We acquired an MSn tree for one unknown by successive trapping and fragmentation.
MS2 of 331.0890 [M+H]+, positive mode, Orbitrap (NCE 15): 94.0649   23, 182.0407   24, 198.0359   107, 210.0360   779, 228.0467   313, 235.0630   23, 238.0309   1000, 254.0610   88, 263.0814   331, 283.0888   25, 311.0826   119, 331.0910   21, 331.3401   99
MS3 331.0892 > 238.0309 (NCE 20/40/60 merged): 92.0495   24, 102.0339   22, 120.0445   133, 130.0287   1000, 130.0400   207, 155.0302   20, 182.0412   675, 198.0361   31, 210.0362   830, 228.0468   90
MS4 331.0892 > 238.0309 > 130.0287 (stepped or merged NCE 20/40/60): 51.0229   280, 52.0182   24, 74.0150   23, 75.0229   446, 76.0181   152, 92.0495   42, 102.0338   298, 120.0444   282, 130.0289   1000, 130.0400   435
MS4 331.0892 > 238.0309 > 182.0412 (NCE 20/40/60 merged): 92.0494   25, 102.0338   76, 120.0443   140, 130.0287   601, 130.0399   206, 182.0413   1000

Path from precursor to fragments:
C17H13F2N2O3+ -(C6H7N)-> C11H6F2NO3+ -(C3H2F2O2)-> C8H4NO+
C17H13F2N2O3+ -(C6H7N)-> C11H6F2NO3+ -(C2O2)-> C9H6F2NO+
Which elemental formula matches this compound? C17H12F2N2O3. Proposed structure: O=C(CN1C(=O)c2ccccc2C(F)(F)C1=O)Nc1ccccc1.
